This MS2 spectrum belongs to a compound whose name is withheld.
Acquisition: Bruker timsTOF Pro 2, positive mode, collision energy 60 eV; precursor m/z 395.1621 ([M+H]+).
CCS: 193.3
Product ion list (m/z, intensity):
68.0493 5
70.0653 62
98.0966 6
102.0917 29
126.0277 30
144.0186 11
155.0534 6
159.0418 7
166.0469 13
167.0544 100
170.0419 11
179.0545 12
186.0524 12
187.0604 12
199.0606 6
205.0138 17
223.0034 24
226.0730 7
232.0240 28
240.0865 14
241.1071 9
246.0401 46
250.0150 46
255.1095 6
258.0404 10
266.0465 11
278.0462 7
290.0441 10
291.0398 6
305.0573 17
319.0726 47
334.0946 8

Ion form [M+H]+; neutral M computed as 395.1621 - 1.0073 = 394.1548.
130 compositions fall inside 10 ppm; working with C17H25F3N2O3S (+2.6 ppm; RDBE 5).
Can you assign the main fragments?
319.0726 C13H14F3N2O2S+, loss of C4H12O
305.0573 C12H12F3N2O2S+, loss of C5H14O
250.0150 C9H7F3NO2S+, loss of C8H19NO
232.0240 C9H8F2NO2S+, loss of C8H18FNO
223.0034 C8H6F3O2S+, loss of C9H20N2O
186.0524 C9H7F3N+, loss of C8H19NO3S
126.0277 C7H4F2+, loss of C10H22FN2O3S
102.0917 C5H12NO+, loss of C12H14F3NO2S
70.0653 C4H8N+, loss of C13H18F3NO3S
Annotation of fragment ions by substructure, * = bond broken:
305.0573 *C1CN(c2ccc(S(C)(=O)=O)cc2C(F)(F)F)CCN1*
223.0034 *c1ccc(S(C)(=O)=O)cc1C(F)(F)F
102.0917 *CCN(*)CCOC
We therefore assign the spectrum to CCC1CN(c2ccc(S(C)(=O)=O)cc2C(F)(F)F)CCN1CCOC, a compound of formula C17H25F3N2O3S.
